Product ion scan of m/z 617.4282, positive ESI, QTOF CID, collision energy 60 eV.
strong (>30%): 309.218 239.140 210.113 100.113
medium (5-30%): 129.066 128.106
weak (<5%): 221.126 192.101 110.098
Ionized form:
[2M+H]+
Mass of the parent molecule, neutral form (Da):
308.2100
Elemental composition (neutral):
C17H28N2O3
Functional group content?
amide; lactam; alcohol; piperidine; pyrrolidine
Chemical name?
4-{3-hydroxy-8-azabicyclo[3.2.1]octane-8-carbonyl}-1-(pentan-3-yl)pyrrolidin-2-one
Canonical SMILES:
CCC(CC)N1CC(C(=O)N2C3CCC2CC(O)C3)CC1=O
